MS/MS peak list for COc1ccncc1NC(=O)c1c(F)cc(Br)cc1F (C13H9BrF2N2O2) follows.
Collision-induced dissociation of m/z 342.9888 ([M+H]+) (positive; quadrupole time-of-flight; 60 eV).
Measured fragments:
peak_mz      intensity %  Annotation
--------------------------------------
218.926      100          C7H2BrF2O+
190.931      20           C6H2BrF2+
151.052      7            C7H7N2O2+
140.008      42           C7H2F2O+
137.035      22           C6H5N2O2+
136.028      10           C6H4N2O2+
126.056      7
123.056      19
112.012      26           C6H2F2+
111.032      27
108.032      4            C5H4N2O+
107.037      5            C6H5NO+
95.061       20           C5H7N2+
94.029       9            C5H4NO+
93.045       9            C5H5N2+
83.037       8
79.042       19           C5H5N+
78.034       4            C5H4N+
Ion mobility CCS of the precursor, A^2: 167.2
